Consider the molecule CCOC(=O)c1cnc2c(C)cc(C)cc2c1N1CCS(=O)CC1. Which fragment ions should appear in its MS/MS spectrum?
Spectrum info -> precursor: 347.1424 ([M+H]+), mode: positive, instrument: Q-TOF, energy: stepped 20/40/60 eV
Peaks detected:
347.143	100	C18H23N2O3S+
216.103	80	C13H14NO2+
225.103	32	C14H13N2O+
244.133	29
170.096	25	C12H12N+
198.093	22	C13H12NO+
199.106	16
143.085	12
232.043	9
172.111	9	C12H14N+
271.145	9	C16H19N2O2+
301.101	9	C16H17N2O2S+
